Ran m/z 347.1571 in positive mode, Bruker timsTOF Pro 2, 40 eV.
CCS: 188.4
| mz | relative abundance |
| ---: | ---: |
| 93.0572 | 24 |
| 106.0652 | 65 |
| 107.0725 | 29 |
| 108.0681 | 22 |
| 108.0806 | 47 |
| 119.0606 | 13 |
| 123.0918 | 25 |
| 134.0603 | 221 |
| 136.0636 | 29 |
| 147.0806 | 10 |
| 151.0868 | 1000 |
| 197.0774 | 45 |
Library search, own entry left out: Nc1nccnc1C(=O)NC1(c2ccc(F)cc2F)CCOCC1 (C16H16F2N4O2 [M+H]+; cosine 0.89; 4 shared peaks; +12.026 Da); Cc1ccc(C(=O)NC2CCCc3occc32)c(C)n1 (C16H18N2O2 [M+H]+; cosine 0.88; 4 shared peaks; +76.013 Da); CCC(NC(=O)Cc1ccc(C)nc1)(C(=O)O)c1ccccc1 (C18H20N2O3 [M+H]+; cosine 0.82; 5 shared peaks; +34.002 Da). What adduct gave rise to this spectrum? [M+H]+. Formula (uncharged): C19H20F2N2O2. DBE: 10. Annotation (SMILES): CCc1cnccc1C(=O)NC1CCCc2cc(OC(F)F)ccc21.
